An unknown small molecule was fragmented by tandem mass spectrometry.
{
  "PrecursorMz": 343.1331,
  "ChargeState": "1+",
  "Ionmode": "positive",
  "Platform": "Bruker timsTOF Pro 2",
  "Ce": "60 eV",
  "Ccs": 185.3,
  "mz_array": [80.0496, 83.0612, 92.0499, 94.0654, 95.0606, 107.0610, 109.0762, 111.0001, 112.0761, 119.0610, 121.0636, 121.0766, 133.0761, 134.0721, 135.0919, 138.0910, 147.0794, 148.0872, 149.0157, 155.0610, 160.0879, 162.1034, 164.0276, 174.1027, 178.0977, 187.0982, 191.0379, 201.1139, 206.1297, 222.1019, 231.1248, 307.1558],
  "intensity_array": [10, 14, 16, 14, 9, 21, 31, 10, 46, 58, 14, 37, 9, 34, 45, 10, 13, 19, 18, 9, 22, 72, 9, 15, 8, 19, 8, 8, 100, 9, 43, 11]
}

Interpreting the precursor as [M+H]+ gives M = 343.1331 - 1.0073, i.e. 342.1258 Da.
Accurate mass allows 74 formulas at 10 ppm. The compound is C18H19ClN4O (+3.2 ppm, 11 rings plus double bonds).
Peak-by-peak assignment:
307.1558 C18H19N4O+, loss of hydrogen chloride (ClH)
231.1248 C12H15N4O+, loss of C6H5Cl
222.1019 C14H12N3+, loss of C4H8ClNO
201.1139 C11H13N4+, loss of C7H7ClO
187.0982 C10H11N4+, loss of C8H9ClO
148.0872 C8H10N3+, loss of C10H10ClNO
111.0001 C6H4Cl+, loss of C12H16N4O
Fragmentation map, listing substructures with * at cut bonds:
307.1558 *c1ccc(-c2nn3c(N4CCOCC4)cc(C)nc3c2C)cc1
231.1248 *c1nn2c(N3CCOCC3)cc(C)nc2c1C
222.1019 *c1ccc(-c2nn3c(*)cc(C)nc3c2C)cc1
148.0872 *c1nn2c(*)cc(C)nc2c1C
It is 4-[2-(4-chlorophenyl)-3,5-dimethylpyrazolo[1,5-a]pyrimidin-7-yl]morpholine, C18H19ClN4O; SMILES string c1(-c2ccc(Cl)cc2)nn2c(N3CCOCC3)cc(C)nc2c1C.
